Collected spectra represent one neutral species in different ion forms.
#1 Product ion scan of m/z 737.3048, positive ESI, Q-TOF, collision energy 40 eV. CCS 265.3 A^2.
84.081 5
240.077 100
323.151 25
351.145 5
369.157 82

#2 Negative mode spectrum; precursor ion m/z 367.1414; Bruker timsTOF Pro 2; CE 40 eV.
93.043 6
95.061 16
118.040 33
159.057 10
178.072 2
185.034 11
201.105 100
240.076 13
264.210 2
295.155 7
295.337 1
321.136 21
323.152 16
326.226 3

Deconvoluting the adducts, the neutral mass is 368.1488 from 737.3048 as [2M+H]+, 368.1487 from 367.1414 as [M-H]-.
formula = C19H20N4O4
fragments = from the [2M+H]+ precursor, 351.145 C19H19N4O3+; 323.151 C18H19N4O2+; 240.077 C13H10N3O2+; 84.081 C5H10N+
smiles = Cc1nccc(C(=O)Nc2cccc(C(=O)N3CCCCC3C(=O)O)c2)n1
